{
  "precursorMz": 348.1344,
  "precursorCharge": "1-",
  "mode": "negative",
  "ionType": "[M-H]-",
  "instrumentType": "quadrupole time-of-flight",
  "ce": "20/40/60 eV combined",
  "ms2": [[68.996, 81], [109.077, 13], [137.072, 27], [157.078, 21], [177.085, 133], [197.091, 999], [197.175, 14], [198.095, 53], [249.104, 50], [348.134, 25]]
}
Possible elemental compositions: C15H19F4N3O2 (+1.0 ppm), C13H24N3O6P (+4.0 ppm), C17H20FN3O4 (-6.0 ppm); 64 CHNOPSFCl formulas within 10 ppm
What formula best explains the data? C15H19F4N3O2
Propose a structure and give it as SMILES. CCCC(NC(=O)NCc1ccc(F)cc1)C(=O)NCC(F)(F)F
Which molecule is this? 2-({[(4-fluorophenyl)methyl]carbamoyl}amino)-N-(2,2,2-trifluoroethyl)pentanamide
